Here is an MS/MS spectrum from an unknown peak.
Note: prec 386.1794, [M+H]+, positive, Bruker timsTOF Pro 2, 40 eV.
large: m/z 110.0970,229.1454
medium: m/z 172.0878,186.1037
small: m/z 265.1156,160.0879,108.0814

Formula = C20H21F2N5O
Rdbe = 12
Groups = amide; tertiary amine; benzene ring; pyridine; piperidine; aryl fluoride
Smiles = N1(C(C)C(=O)Nc2ccc(F)cc2F)CCC(c2nnc3ccccn23)CC1
